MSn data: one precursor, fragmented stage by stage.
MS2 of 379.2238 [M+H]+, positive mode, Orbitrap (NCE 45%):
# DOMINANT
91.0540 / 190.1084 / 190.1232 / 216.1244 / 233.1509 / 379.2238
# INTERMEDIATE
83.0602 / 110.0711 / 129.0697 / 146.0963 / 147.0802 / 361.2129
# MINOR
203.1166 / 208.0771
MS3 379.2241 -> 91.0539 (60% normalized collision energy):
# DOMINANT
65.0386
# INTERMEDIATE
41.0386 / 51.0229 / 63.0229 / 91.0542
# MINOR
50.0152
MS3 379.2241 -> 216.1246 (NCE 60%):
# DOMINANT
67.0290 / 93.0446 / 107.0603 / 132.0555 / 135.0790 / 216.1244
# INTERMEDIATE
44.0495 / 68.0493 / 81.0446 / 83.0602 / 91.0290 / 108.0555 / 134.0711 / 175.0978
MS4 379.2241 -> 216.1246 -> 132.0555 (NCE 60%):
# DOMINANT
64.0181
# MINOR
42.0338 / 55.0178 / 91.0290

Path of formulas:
C21H27N6O+ -(C14H20N6O)-> C7H7+
C21H27N6O+ -(C10H13NO)-> C11H14N5+ -(C4H8N2)-> C7H6N3+
{"formula": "C21H26N6O", "smiles": "Cc1nc(NCCNC(=O)CCCc2ccccc2)cc(-n2ccnc2C)n1"}
